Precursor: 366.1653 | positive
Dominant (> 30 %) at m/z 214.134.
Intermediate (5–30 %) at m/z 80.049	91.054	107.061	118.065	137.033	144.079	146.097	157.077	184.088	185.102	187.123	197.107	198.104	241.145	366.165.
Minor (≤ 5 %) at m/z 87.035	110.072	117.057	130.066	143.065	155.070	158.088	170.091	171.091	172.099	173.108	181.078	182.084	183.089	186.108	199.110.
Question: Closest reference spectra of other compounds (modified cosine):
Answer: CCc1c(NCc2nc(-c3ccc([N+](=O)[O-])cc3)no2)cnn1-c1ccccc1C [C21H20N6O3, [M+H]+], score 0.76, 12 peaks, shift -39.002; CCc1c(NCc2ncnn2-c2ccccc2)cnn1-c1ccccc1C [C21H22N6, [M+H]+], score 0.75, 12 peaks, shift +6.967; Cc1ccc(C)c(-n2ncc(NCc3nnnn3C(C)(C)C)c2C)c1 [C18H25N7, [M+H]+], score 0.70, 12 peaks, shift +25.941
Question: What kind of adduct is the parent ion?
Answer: [M+H]+
Question: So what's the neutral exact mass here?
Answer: 365.1576
Question: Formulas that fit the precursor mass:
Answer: C16H18F3N7 (+1.2 ppm), C13H19N9O4 (+5.5 ppm), C16H28ClNO6 (-6.8 ppm), C9H23F3N7O3P (+7.7 ppm); 71 CHNOPSFCl formulas within 10 ppm
Question: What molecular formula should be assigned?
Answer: C16H18F3N7
Question: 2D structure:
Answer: CCc1c(NCc2nnnn2CC(F)(F)F)cnn1-c1ccccc1C
Question: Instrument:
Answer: Bruker timsTOF Pro 2
Question: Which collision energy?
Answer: 20/40/60 eV combined
Question: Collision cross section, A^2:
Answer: 180.3
